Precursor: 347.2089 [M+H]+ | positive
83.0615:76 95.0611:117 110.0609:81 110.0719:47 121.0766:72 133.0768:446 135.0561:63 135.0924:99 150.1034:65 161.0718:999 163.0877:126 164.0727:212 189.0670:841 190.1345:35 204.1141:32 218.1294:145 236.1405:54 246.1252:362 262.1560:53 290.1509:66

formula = C18H26N4O3
fragments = 189.0670 C10H9N2O2+; 161.0718 C9H9N2O+; 133.0768 C8H9N2+
smiles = Cn1ccnc1C1C(C(=O)N2CCCCCO2)CCC(=O)N1C1CC1
instrument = Bruker timsTOF Pro 2
collision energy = 40 eV
ccs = 179.3
